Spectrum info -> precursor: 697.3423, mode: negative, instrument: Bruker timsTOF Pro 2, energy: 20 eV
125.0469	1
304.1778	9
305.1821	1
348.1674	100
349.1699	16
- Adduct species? [2M-H]-
- So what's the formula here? C16H23N5O4
- Major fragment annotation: 348.1674 C16H22N5O4-; 304.1778 C15H22N5O2-
- Tentative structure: CC1(C)CC1(C(=O)O)C(=O)N1CCC(n2cnc(C(N)=O)c2N)CC1
